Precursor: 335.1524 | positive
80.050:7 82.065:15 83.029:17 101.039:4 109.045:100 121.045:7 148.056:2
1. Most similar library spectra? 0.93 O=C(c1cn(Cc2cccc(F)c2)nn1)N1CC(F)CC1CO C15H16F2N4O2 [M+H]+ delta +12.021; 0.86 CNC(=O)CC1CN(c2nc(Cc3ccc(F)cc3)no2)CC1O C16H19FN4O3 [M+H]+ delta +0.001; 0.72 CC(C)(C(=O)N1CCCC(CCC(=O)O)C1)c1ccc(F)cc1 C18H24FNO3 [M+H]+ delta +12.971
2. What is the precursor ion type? [M+H]+
3. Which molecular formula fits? C16H19FN4O3
4. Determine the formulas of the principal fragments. 109.045 C7H6F+, 82.065 C5H8N+, 80.050 C5H6N+
5. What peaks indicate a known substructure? 109.045 = fluorobenzyl
6. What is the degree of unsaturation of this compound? 9
7. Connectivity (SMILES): COC1CC(CO)N(C(=O)c2cn(Cc3cccc(F)c3)nn2)C1
8. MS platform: Bruker timsTOF Pro 2
9. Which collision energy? 60 eV
10. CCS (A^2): 181.1
